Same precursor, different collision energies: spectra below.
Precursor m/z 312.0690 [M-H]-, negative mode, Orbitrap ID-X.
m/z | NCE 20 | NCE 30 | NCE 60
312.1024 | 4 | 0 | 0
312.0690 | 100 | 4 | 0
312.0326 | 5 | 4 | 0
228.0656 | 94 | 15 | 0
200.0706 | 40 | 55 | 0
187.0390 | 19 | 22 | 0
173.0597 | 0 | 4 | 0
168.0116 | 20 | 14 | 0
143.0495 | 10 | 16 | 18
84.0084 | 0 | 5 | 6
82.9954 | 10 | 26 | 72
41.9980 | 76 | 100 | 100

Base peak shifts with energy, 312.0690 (C17H14NO3S-) first, then 41.9980 (CNO-) at the top of the ramp.
Question: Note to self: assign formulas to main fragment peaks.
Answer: 228.0656 C13H10NO3-, 200.0706 C12H10NO2-, 168.0116 C7H6NO2S-, 82.9954 C4H3S-, 41.9980 CNO-
Question: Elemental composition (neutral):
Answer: C17H15NO3S
Question: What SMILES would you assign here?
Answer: O=C(NCC(O)c1ccc(-c2ccco2)cc1)c1cccs1
Question: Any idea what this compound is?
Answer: N-{2-[4-(furan-2-yl)phenyl]-2-hydroxyethyl}thiophene-2-carboxamide
